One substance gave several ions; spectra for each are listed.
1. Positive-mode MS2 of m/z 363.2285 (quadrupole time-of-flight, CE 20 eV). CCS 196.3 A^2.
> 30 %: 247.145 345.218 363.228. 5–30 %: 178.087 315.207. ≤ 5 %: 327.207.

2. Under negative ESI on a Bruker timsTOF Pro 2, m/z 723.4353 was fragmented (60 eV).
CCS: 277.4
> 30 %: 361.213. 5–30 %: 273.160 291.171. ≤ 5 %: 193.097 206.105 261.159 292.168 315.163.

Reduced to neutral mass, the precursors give 362.2212 from 363.2285 as [M+H]+; 362.2213 from 723.4353 as [2M-H]-.
formula: C20H30N2O4
fragments: from the [M+H]+ precursor, 345.218 C20H29N2O3+; 315.207 C19H27N2O2+; 247.145 C14H19N2O2+; 178.087 C10H12NO2+
smiles: CC(C)Cc1cc(C(=O)N2CCCC2C2COCCC2(C)O)cc(O)n1
